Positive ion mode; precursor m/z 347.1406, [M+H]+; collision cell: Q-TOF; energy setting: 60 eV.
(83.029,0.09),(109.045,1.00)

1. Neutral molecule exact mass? 346.1329
2. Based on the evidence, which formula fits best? C18H19FN2O4
3. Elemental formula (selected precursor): C18H20FN2O4+
4. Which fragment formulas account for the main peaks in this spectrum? 109.045 C7H6F+
5. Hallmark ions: 109.045 = fluorobenzyl
6. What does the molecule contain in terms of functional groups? urea; benzene ring; aryl fluoride
7. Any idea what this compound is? 3-[2-(1,3-dioxaindan-5-yloxy)ethyl]-1-[(4-fluorophenyl)methyl]-1-methylurea
8. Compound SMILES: c1cc(F)ccc1CN(C)C(=O)NCCOc1ccc2c(c1)OCO2
